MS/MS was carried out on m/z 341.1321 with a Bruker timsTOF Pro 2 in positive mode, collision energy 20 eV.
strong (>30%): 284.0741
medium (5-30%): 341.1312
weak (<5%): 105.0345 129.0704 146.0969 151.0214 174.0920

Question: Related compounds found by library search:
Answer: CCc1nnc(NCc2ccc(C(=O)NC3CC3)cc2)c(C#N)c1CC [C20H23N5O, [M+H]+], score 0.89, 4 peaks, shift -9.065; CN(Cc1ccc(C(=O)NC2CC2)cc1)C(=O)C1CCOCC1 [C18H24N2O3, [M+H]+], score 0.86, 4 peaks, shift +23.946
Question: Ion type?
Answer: [M+H]+
Question: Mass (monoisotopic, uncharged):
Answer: 340.1245
Question: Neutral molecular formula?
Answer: C19H20N2O2S
Question: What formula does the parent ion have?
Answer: C19H21N2O2S+
Question: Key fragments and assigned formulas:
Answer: 284.0741 C16H14NO2S+; 151.0214 C8H7OS+; 105.0345 C7H5O+
Question: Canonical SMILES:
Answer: O=C(NC1CC1)c1ccc(CNC(=O)c2sccc2C2CC2)cc1
